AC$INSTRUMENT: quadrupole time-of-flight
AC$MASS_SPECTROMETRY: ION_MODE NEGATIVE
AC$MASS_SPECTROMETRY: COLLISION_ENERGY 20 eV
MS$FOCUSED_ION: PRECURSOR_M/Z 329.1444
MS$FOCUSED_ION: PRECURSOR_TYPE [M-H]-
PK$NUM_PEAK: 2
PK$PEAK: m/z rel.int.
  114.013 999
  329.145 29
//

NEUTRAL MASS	330.1514
FORMULA	C17H22N4OS
SMILES	c12ccccc1C(NC(=O)CCSc1nnc(C)[nH]1)CCCC2
